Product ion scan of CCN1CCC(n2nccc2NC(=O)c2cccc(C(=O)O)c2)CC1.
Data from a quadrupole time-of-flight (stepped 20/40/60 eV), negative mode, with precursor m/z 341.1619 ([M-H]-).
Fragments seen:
82.0414   3 C3H4N3-
108.0205   24 C4H2N3O-
184.0526   3 C10H6N3O-
186.0676   47 C10H8N3O-
269.1412   72 C15H17N4O-
297.1728   20 C17H21N4O-
341.1625   100 C18H21N4O3-
Ion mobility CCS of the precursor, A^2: 186.7
